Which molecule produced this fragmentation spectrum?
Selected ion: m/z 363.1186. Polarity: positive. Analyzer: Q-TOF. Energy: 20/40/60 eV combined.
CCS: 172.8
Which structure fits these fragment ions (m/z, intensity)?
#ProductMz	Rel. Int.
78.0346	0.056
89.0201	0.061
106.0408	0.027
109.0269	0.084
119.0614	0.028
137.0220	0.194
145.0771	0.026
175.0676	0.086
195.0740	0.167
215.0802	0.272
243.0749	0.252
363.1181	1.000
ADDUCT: [M+H]+
NEUTRAL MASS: 362.1103
PRECURSOR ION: C16H14F3N6O+
FRAGMENTS: 215.0802 C10H10F3N2+; 109.0269 C4H4F3+; 89.0201 C4H3F2+
FORMULA: C16H13F3N6O
RDBE: 12
GROUPS: pyridine; pyrrolidine; trifluoromethyl
SMILES: c1(-c2cnccn2)noc(C2(C(F)(F)F)CCN(c3ccccn3)C2)n1
